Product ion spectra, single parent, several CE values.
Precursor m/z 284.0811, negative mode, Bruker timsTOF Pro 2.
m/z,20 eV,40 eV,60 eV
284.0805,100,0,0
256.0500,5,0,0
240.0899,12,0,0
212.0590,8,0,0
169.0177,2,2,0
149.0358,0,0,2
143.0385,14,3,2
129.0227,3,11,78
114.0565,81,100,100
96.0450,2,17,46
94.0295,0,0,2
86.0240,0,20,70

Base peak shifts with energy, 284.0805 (C12H15ClN3O3-) first, then 114.0565 (C5H8NO2-) at the top of the ramp.
1. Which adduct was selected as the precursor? [M-H]-
2. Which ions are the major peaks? 240.0899 C11H15ClN3O-; 143.0385 C6H8ClN2-; 129.0227 C5H6ClN2-; 114.0565 C5H8NO2-; 96.0450 C5H6NO-; 86.0240 C3H4NO2-
3. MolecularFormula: C12H16ClN3O3
4. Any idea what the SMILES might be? Cc1nn(CC(=O)NC2(C(=O)O)CCC2)c(C)c1Cl
